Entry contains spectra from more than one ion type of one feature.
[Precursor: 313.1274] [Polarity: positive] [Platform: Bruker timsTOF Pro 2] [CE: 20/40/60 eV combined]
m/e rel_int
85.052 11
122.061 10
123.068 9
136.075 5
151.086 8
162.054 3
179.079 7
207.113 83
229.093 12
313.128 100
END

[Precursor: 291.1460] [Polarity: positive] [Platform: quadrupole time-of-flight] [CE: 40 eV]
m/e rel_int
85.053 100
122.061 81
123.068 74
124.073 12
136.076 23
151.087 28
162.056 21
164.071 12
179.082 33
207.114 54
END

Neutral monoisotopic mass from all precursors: 290.1382 from 313.1274 as [M+Na]+; 290.1387 from 291.1460 as [M+H]+.
{"formula": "C14H18N4O3", "fragments": "from the [M+H]+ precursor, 207.114 C11H15N2O2+; 179.082 C9H11N2O2+; 151.087 C8H11N2O+; 136.076 C8H10NO+; 122.061 C7H8NO+", "smiles": "COc1cccc(CN2CCOCC2c2nc(C)no2)n1"}
